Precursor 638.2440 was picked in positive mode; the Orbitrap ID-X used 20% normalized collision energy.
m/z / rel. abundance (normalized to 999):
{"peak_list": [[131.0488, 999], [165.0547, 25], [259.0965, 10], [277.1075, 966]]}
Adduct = [M+NH4]+
Neutral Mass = 620.2105
Precursor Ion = C30H40NO14+
Formula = C30H36O14
Groups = ester; ketone; alcohol; glycoside; benzene ring
Smiles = CC1=CC(=O)C2(OC3OC(C)C(O)C(OC(=O)C=Cc4ccccc4)C3O)C=COC(OC3OC(CO)C(O)C(O)C3O)C12
